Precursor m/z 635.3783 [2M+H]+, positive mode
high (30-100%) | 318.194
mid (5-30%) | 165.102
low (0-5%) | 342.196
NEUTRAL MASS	317.1852
FORMULA	C16H23N5O2
PRECURSOR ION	C32H47N10O4+
SMILES	Cc1noc(C2CCN(C(=O)c3cn(C)nc3C(C)(C)C)C2)n1
INSTRUMENT	Bruker timsTOF Pro 2
COLLISION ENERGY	20 eV
CCS	252.9
